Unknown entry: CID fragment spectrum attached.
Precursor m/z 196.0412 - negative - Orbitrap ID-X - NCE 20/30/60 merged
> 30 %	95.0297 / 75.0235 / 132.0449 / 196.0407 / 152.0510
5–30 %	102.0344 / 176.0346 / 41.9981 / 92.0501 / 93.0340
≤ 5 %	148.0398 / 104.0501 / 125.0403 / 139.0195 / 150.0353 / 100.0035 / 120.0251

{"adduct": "[M-H]-", "formula": "C9H8FNO3", "smiles": "O=C(O)CNC(=O)c1ccccc1F"}
